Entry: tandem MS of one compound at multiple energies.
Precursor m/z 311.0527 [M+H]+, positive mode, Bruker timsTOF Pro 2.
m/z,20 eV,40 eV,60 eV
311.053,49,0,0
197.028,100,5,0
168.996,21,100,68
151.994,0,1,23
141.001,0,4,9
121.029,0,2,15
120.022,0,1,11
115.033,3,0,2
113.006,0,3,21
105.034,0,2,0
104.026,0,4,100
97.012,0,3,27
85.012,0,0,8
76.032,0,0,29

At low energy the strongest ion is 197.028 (C9H9O3S+), but at high energy 104.026 (C7H4O+) outgrows it.
- Major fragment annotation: 197.028 C9H9O3S+; 168.996 C7H5O3S+; 151.994 C7H4O2S+; 113.006 C5H5OS+; 104.026 C7H4O+; 97.012 C5H5S+; 76.032 C6H4+
- Identify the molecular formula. C13H14N2O3S2
- Predicted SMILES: c1ccc(S(=O)(=O)CC)c(C(=O)N=c2sccn2C)c1
